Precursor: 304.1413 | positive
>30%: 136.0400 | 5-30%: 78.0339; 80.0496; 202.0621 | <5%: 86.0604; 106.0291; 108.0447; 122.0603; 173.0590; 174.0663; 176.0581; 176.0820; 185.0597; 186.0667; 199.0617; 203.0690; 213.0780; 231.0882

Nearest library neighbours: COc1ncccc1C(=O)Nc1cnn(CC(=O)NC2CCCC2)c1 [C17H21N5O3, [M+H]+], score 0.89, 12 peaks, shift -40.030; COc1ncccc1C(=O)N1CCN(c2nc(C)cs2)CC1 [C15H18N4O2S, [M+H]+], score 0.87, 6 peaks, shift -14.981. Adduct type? [M+H]+. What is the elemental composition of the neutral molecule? C14H17N5O3. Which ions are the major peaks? 231.0882 C11H11N4O2+; 202.0621 C10H8N3O2+; 136.0400 C7H6NO2+; 80.0496 C5H6N+; 78.0339 C5H4N+. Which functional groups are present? amide, methoxy, pyridine, pyrazole. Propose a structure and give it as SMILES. COc1ncccc1C(=O)Nc1cnn(CC(=O)N(C)C)c1. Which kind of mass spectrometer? Bruker timsTOF Pro 2. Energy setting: 40 eV. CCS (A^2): 173.9.
